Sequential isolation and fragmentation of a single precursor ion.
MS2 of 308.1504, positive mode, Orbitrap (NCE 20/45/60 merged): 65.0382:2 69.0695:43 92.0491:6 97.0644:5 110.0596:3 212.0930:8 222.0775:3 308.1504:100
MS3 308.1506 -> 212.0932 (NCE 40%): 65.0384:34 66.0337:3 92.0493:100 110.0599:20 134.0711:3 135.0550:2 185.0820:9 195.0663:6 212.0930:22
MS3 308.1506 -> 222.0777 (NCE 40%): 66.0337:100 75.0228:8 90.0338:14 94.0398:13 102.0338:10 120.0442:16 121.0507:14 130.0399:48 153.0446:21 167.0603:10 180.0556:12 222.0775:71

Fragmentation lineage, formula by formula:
C17H18N5O+ -(C6H8O)-> C11H10N5+
C17H18N5O+ -(C5H10O)-> C12H8N5+
Ionization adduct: [M+H]+. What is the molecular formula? C17H17N5O. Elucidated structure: O=C(Nc1cccc(-c2ccc3nncn3n2)c1)C1CCCC1.
